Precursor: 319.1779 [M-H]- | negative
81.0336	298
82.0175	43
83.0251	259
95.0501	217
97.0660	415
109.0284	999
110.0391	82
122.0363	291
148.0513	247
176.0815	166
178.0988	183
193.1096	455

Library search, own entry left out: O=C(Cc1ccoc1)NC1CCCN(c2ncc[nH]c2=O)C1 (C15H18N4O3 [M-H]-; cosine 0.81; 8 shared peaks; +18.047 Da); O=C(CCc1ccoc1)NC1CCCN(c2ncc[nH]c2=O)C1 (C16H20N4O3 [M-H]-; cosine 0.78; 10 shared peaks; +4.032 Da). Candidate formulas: C16H24N4O3 (+1.0 ppm), C9H24N10OS (-1.1 ppm), C11H24F4N4O2 (+5.1 ppm), C14H23F3N4O (+8.7 ppm), C16H29FO3S (+9.5 ppm); 19 CHNOPSFCl formulas within 10 ppm. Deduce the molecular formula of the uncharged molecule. C16H24N4O3. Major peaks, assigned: 193.1096 C9H13N4O-, 122.0363 C5H4N3O-, 109.0284 C6H5O2-, 97.0660 C6H9O-, 81.0336 C5H5O-. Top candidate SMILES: O=C(NC1CCCN(c2ncc[nH]c2=O)C1)C1(O)CCCCC1. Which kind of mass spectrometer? Bruker timsTOF Pro 2. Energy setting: 60 eV. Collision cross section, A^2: 176.5.
